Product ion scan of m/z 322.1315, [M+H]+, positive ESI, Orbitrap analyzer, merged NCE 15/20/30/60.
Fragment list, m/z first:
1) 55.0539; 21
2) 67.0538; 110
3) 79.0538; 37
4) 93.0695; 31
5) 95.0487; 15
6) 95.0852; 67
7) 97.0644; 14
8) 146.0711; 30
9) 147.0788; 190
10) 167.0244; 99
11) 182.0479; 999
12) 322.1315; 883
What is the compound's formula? C16H20ClN3O2. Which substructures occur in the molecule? amide; benzene ring; imidazole; aryl chloride. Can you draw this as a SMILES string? Cn1c(NC(=O)CCC2CCOCC2)nc2c(Cl)cccc21.
